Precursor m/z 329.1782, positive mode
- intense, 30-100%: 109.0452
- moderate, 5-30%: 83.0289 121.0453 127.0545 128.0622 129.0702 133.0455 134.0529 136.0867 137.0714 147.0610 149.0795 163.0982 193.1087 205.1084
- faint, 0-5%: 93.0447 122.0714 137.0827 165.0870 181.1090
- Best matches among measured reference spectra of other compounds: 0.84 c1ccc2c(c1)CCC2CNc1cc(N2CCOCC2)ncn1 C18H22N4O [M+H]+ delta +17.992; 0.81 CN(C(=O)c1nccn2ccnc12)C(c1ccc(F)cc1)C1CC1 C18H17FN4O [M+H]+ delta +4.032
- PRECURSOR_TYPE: [M+H]+
- Candidate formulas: C15H30F2OS2 (+0.9 ppm), C18H21FN4O (+3.0 ppm), C13H21F5N4 (+7.0 ppm); 38 CHNOPSFCl formulas within 10 ppm
- Which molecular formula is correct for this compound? C18H21FN4O
- Can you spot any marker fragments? 109.0452 = fluorobenzyl
- SMILES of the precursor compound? Fc1cccc(C2CCCN2c2cc(N3CCOCC3)ncn2)c1
- MS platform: Bruker timsTOF Pro 2
- Which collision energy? 60 eV
- Collision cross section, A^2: 179.4
